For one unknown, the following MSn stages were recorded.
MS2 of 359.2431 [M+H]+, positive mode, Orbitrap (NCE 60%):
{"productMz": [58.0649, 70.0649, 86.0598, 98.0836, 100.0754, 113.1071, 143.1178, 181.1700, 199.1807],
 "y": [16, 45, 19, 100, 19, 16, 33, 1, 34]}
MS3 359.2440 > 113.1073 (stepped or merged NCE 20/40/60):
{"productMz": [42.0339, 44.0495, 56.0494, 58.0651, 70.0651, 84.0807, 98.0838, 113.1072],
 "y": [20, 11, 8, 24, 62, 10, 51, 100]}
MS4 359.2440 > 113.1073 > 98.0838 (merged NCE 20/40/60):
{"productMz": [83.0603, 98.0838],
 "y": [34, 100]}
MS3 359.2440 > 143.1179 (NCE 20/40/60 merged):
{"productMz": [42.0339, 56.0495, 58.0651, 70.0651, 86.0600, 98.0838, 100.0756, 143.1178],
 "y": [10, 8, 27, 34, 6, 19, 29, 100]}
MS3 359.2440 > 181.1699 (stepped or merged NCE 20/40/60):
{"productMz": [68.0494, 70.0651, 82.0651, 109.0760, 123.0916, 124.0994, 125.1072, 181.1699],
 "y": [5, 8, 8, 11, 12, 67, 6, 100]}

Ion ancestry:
C20H31N4O2+ -(C14H18N2O2)-> C6H13N2+ -(CH3)-> C5H10N2+
C20H31N4O2+ -(C13H16N2O)-> C7H15N2O+
C20H31N4O2+ -(C9H10N2O2)-> C11H21N2+
Formula: C20H30N4O2
Smiles: C1CN(Cc2nc(-c3ccc(C)cc3)no2)CCN1CC(O)C(C)(C)C
